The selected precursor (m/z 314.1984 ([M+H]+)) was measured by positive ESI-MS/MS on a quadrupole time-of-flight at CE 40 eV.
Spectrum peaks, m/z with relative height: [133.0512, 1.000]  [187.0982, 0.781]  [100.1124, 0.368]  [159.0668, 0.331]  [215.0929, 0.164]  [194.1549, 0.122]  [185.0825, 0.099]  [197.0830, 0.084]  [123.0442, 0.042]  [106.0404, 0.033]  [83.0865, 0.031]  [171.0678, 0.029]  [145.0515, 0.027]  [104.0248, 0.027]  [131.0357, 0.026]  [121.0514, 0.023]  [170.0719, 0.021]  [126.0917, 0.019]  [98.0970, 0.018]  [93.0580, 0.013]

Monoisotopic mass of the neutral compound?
313.1903
What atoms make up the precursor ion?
C17H24N5O+
Major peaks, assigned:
187.0982 C10H11N4+, 133.0512 C6H5N4+, 100.1124 C6H14N+
Assignment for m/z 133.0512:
C6H5N4+
To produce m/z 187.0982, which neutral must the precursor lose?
C7H13NO
Neutral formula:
C17H23N5O
Determine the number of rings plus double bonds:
9
Does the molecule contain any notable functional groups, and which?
amide; aniline nitrogen; nitrile; piperidine
What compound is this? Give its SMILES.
CC1CCCN(C(=O)C2CCN(c3cnc(C#N)cn3)CC2)C1
